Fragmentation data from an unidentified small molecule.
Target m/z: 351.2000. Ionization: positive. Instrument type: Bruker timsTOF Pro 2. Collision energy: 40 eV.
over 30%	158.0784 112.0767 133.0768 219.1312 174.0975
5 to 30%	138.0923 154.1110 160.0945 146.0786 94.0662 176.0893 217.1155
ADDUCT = [M+H]+
NEUTRAL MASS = 350.1918
FORMULA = C18H24F2N4O
GROUPS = amide; tertiary amine; benzene ring; piperidine; imidazole
SMILES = Cc1nc2ccccc2n1CCNC(=O)C1CCN(CC(F)F)CC1
